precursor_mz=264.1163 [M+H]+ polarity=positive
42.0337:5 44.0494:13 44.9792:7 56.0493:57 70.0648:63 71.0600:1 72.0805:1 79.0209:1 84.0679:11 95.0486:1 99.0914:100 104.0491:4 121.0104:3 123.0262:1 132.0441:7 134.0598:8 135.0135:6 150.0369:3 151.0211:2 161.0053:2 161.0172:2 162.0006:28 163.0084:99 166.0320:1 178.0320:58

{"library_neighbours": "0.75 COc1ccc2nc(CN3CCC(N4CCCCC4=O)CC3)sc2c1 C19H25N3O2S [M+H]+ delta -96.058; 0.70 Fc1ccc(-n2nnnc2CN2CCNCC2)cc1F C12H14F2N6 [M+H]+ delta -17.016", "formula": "C13H17N3OS", "smiles": "COc1ccc2nc(CN3CCNCC3)sc2c1", "instrument": "Orbitrap ID-X", "collision_energy": "60% (normalized)"}
